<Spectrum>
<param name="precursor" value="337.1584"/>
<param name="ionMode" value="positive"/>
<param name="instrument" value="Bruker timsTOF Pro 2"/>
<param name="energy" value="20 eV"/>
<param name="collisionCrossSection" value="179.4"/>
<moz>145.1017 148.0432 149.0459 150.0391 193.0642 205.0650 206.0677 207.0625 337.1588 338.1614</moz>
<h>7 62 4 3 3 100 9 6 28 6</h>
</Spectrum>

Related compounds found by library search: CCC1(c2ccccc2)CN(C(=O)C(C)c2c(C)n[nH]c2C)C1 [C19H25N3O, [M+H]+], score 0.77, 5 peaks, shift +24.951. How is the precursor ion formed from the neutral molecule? [M+H]+. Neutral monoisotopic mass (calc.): 336.1508. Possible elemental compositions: C17H24N2O3S (+1.1 ppm), C17H24F4S (-7.0 ppm), C13H26ClN4O2P (+8.7 ppm), C14H28N2O3S2 (-9.0 ppm); 49 CHNOPSFCl formulas within 10 ppm. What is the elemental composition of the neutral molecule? C17H24N2O3S. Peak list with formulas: 207.0625 C10H11N2OS+; 148.0432 C5H10NO2S+; 145.1017 C11H13+. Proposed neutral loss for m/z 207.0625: C7H14O2. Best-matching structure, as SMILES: CC1(C)CN(C(=O)CN2CCS(=O)(=O)CC2)C1c1ccccc1. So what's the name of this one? 4-[2-(3,3-dimethyl-2-phenylazetidin-1-yl)-2-oxoethyl]-1lambda6-thiomorpholine-1,1-dione.
